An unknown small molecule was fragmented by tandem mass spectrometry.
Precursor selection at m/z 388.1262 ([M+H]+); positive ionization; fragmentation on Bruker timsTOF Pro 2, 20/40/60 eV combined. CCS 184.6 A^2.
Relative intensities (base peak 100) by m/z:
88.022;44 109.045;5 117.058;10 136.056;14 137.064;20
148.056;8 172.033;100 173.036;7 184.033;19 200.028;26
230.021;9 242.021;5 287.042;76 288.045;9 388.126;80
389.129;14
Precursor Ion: C17H24ClFN3O2S+
Formula: C17H23ClFN3O2S
Name: N-[2-(2-chloro-6-fluorophenyl)-2-(2-methylmorpholin-4-yl)ethyl]-1,3-thiazolidine-4-carboxamide
Smiles: CC1CN(C(CNC(=O)C2CSCN2)c2c(F)cccc2Cl)CCO1
